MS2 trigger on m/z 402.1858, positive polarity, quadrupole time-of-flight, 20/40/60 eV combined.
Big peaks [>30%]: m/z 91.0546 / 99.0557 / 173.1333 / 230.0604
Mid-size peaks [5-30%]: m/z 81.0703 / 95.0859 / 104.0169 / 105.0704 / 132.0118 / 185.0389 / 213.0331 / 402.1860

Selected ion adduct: [M+H]+
Determine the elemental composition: C21H27N3O3S
Substructure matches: amide; thioether; benzene ring
Proposed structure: Cc1cc(NC(=O)CSCC(=O)NC(c2ccccc2)C2CCCCC2)no1
